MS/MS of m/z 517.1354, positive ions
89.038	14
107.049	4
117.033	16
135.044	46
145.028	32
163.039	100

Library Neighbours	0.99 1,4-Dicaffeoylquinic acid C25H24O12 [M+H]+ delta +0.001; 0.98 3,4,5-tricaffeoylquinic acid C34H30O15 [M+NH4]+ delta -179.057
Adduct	[M+H]+
Formula	C25H24O12
Rdbe	14
Name	Cynarin
Smiles	O=C(C=Cc1ccc(O)c(O)c1)OC1CC(OC(=O)C=Cc2ccc(O)c(O)c2)(C(=O)O)CC(O)C1O
Reported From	Echinacea angustifolia, Cynara cardunculus, Echinacea purpurea and others
Instrument	Orbitrap ID-X
Collision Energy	NCE 60
